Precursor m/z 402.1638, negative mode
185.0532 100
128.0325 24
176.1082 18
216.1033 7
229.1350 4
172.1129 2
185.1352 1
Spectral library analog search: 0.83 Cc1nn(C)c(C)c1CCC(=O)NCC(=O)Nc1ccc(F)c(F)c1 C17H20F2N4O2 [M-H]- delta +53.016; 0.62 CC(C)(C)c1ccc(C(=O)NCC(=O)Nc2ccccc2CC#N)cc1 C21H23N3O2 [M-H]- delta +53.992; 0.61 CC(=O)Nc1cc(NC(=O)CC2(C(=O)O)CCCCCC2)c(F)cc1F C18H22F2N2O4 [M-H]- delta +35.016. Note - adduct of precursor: [M-H]-. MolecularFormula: C21H23F2N3O3. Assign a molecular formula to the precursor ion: C21H22F2N3O3-. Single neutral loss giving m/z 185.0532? C13H15NO2. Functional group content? amide; benzene ring; aryl fluoride. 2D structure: CC(C)(C)c1ccc(C(=O)NCC(=O)NCC(=O)Nc2ccc(F)c(F)c2)cc1. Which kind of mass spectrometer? Bruker timsTOF Pro 2. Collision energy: 40 eV. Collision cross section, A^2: 201.9.
